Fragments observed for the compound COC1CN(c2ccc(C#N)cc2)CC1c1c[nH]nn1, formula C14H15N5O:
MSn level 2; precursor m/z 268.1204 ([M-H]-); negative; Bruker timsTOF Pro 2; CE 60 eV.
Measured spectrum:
Product m/z | abundance
----- | -----
90.034 | 3
94.041 | 13
102.035 | 21
115.028 | 8
117.045 | 100
140.050 | 8
141.045 | 8
165.044 | 4
